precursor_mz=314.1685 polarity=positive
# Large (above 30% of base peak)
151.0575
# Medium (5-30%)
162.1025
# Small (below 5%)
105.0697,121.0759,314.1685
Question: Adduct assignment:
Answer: [M+H]+
Question: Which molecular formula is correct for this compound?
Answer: C18H23N3S
Question: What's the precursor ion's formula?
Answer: C18H24N3S+
Question: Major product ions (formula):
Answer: 162.1025 C9H12N3+, 151.0575 C9H11S+
Question: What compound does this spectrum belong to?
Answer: 1-(PYRIDIN-2-YL)-4-[(4,5,6,7-TETRAHYDRO-1-BENZOTHIOPHEN-3-YL)METHYL]PIPERAZINE
Question: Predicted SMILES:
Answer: c1ccc(N2CCN(Cc3csc4c3CCCC4)CC2)nc1
Question: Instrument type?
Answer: Orbitrap ID-X
Question: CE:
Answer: NCE 30%
